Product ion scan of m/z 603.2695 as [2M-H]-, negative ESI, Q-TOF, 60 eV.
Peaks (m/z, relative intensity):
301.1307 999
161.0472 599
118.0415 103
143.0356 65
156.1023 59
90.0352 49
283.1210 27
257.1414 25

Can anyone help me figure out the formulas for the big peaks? 301.1307 C15H17N4O3-; 161.0472 C7H5N4O-; 156.1023 C8H14NO2-; 118.0415 C6H4N3-
Composition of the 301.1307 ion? C15H17N4O3-
Predicted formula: C15H18N4O3
What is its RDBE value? 9
Structure, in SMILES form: CC1(NC(=O)c2ccc3[nH]nnc3c2)CCCCC1C(=O)O
Molecule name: 2-(1H-1,2,3-benzotriazole-5-amido)-2-methylcyclohexane-1-carboxylic acid
